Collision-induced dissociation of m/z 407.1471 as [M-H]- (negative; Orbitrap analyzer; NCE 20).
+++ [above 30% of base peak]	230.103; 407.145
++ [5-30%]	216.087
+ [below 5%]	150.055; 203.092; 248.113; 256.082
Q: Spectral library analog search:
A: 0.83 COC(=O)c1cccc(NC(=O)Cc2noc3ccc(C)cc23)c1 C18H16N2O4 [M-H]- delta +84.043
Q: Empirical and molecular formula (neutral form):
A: C20H20N6O4
Q: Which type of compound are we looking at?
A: Benzoic acids and derivatives
Q: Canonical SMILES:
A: COC(=O)c1ccc(NC(=O)Cn2cnc3nc(N4CCCC4)ncc3c2=O)cc1
